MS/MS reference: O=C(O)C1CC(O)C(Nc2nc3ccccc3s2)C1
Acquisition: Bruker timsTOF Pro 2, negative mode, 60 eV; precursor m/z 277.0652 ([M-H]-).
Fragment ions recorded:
{"mass": [148.010,149.017,134.007,124.022,120.999,115.028,65.040,117.045],
 "int": [100,54,20,8,5,4,3,3],
 "ion": ["C7H4N2S-","C7H5N2S-","C7H4NS-","","","","C5H5-",""]}
CCS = 164.7
